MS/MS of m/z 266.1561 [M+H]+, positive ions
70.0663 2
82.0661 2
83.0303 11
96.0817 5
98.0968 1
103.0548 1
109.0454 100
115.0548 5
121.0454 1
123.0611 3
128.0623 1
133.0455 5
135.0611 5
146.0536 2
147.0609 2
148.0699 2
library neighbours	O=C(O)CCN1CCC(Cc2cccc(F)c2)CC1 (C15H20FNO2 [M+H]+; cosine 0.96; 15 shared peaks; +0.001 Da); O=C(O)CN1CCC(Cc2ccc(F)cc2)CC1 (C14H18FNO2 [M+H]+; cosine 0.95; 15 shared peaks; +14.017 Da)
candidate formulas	C8H20FN7S (+1.2 ppm), C15H20FNO2 (+3.8 ppm), C15H23NOS (-4.6 ppm), C12H24FNO2S (-8.9 ppm), C10H18F3N5 (-9.8 ppm); 9 CHNOPSFCl formulas within 10 ppm
formula	C15H20FNO2
precursor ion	C15H21FNO2+
fragments	135.0611 C9H8F+; 133.0455 C9H6F+; 109.0454 C7H6F+; 96.0817 C6H10N+
smiles	O=C(O)CCN1CCC(Cc2ccc(F)cc2)CC1
instrument	Bruker timsTOF Pro 2
collision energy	60 eV
ccs	165.1
